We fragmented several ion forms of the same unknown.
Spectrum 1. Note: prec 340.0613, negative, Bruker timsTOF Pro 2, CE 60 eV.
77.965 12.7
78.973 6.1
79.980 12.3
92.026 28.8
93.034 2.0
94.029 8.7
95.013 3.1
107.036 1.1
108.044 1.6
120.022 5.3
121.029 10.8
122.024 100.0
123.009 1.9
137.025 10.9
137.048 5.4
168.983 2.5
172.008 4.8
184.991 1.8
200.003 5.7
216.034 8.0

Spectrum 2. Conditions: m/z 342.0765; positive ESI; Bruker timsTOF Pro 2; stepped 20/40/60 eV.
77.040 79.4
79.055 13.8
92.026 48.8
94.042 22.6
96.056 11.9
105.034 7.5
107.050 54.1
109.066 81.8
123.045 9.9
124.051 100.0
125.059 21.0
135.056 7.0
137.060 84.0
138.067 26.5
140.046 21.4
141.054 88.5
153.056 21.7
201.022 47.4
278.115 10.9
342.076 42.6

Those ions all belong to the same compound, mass 341.0686 from 340.0613 as [M-H]-; 341.0692 from 342.0765 as [M+H]+.
Formula: C13H15N3O6S
Fragments: from the [M-H]- precursor, 121.029 C7H5O2-; 94.029 C5H4NO-; 92.026 C4H2N3-; 79.980 H2NO2S-; 77.965 NO2S-
Smiles: COc1ccc(OC)c(S(=O)(=O)Nc2cc(C(=O)O)n(C)n2)c1
